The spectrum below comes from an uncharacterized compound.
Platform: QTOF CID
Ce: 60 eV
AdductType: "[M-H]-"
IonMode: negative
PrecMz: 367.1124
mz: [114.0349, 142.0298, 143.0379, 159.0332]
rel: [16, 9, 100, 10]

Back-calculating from [M-H]-, 367.1124 + 1.0073 yields a neutral mass of 368.1197 Da.
formula_candidates=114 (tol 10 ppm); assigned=C20H20N2O3S; error=+0.6 ppm; rdbe=12
Reading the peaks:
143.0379 C9H5NO-, loss of C11H14NO2S
142.0298 C9H4NO-, loss of C11H15NO2S
114.0349 C8H4N-, loss of C12H15NO3S
Portions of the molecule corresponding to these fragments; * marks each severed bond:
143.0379 *c1ccc2[nH]c(=O)ccc2c1
142.0298 *c1ccc2[nH]c(=O)ccc2c1
Conclusion: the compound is O=c1ccc2cc(S(=O)(=O)N3CCCC3Cc3ccccc3)ccc2[nH]1, formula C20H20N2O3S.
